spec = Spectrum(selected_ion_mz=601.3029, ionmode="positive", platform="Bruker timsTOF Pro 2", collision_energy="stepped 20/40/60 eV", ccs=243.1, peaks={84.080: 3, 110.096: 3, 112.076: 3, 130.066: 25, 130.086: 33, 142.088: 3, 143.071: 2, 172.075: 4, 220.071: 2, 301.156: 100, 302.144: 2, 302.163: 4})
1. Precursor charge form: [2M+H]+
2. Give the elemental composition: C17H20N2O3
3. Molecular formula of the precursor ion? C34H41N4O6+
4. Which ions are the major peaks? 301.156 C17H21N2O3+; 172.075 C11H10NO+; 130.086 C6H12NO2+; 130.066 C9H8N+; 84.080 C5H10N+
5. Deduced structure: CC1(C(=O)O)CCN(C(=O)CCc2ccc3[nH]ccc3c2)C1
